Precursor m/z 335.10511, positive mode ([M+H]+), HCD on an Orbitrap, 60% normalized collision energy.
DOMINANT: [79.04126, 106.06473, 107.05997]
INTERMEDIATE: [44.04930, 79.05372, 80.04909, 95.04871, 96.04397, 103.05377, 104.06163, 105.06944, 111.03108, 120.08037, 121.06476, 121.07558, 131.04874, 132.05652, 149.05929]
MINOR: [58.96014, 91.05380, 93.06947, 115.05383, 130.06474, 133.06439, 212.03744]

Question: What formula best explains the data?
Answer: C16H18N2O4S
Question: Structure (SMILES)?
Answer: c1ncccc1C(C)NS(=O)(=O)c1ccc(CC)c(C(=O)O)c1
